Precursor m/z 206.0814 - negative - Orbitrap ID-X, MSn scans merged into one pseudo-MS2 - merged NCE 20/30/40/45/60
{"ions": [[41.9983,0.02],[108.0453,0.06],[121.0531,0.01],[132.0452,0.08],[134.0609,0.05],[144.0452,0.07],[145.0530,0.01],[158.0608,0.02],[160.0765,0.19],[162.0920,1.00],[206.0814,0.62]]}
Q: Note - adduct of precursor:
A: [M-H]-
Q: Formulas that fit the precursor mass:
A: C6H14ClN5O (-0.1 ppm), C5H14N5O2P (+0.8 ppm), C9H15F2NS (-3.1 ppm), C11H13NO3 (-4.2 ppm)
Q: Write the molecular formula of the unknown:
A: C11H13NO3
Q: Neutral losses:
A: CO2 (carbon dioxide) to 162.0920, CH2O2 (formic acid (or H2O + CO)) to 160.0765
Q: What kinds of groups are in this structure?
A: carboxylic acid; pyridine
Q: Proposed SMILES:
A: O=C(O)c1cc2c([nH]c1=O)CCCCC2
